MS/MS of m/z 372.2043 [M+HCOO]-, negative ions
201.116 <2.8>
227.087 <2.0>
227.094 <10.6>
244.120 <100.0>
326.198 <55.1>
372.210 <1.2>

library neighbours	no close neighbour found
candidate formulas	C18H25N5O (+0.6 ppm), C10H29N7O3S (+2.6 ppm), C17H29NO5 (+4.7 ppm), C17H30ClN3O (-5.0 ppm); 19 CHNOPSFCl formulas within 10 ppm
formula	C18H25N5O
fragments	326.198 C18H24N5O-, 244.120 C12H14N5O-, 227.094 C12H11N4O-
name	1-{[6-(3,5-dimethyl-1H-pyrazol-1-yl)pyridin-3-yl]methyl}-3-(hex-5-en-3-yl)urea
smiles	C=CCC(CC)NC(=O)NCc1ccc(-n2nc(C)cc2C)nc1
instrument	Bruker timsTOF Pro 2
collision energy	20 eV
ccs	201.3
